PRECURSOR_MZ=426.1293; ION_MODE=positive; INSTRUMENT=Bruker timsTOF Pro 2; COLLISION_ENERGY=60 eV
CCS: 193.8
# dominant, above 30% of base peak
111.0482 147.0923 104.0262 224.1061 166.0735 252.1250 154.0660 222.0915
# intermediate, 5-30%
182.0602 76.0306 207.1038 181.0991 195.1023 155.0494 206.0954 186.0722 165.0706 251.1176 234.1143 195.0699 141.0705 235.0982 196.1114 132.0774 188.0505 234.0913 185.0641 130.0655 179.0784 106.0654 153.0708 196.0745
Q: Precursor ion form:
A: [M+H]+
Q: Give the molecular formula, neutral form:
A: C22H20FN3O3S
Q: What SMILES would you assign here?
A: O=C(c1cccc(S(=O)(=O)Nc2ccccc2F)c1)N1CCCC1c1cccnc1
